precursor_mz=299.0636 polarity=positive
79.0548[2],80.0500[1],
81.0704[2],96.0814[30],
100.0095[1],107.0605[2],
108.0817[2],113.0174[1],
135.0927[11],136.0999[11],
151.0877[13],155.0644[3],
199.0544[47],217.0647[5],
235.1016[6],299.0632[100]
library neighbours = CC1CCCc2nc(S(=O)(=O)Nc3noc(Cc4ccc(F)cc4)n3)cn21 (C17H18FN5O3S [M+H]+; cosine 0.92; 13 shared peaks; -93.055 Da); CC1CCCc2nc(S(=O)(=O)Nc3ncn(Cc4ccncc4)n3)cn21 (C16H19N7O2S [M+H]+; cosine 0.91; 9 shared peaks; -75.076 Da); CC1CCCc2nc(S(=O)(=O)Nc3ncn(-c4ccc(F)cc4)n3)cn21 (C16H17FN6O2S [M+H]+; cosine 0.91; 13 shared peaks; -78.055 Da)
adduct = [M+H]+
formula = C11H14N4O2S2
fragments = 199.0544 C8H11N2O2S+, 136.0999 C8H12N2+, 135.0927 C8H11N2+
smiles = c1csc(NS(=O)(=O)c2cn3c(n2)CCCC3C)n1
instrument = Bruker timsTOF Pro 2
collision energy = 20/40/60 eV combined
ccs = 167.7
